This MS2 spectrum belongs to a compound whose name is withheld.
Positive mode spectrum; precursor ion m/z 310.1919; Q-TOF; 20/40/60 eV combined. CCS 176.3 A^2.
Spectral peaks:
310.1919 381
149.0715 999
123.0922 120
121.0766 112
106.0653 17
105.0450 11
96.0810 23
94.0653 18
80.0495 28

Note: [M+H]+ assumed; M = 310.1919 - 1.0073 = 309.1846 Da.
Even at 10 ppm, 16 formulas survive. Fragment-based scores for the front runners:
C19H23N3O +1.7 ppm, 100%
C16H24FN3O2 -2.0 ppm, 100%
C14H23F4N3 +5.9 ppm, 14%
C12H20FN9 +6.6 ppm, 25%
C16H27N3OS -9.2 ppm, 100%
Tied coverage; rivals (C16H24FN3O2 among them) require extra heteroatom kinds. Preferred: C19H23N3O, +1.7 ppm, RDBE 10.
Given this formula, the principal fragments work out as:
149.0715 C8H9N2O+, loss of C11H15N
123.0922 C7H11N2+, loss of C12H13NO
121.0766 C7H9N2+, loss of C12H15NO
What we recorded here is 1-(2,6-dimethylpyridin-3-yl)-3-[(2-methyl-2,3-dihydro-1H-inden-2-yl)methyl]urea, with formula C19H23N3O and SMILES Cc1ccc(NC(=O)NCC2(C)Cc3ccccc3C2)c(C)n1.
